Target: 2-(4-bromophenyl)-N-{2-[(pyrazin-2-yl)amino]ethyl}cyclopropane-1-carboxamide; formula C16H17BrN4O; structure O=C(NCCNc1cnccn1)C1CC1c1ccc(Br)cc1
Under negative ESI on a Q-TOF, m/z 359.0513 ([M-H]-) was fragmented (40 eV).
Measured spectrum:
78.919	27	Br-
94.041	100	C4H4N3-
108.059	2
133.050	2
135.067	4	C6H7N4-
137.083	14	C6H9N4-
